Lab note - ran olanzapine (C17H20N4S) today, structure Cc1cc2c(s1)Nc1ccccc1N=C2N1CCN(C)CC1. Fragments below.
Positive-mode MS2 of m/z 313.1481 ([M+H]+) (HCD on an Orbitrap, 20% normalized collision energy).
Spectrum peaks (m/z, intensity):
| mz | I | label |
| :-: | :-: | :-: |
| 84.081 | 9.4 | C5H10N+ |
| 256.090 | 20.0 | C14H14N3S+ |
| 313.148 | 100.0 | C17H21N4S+ |
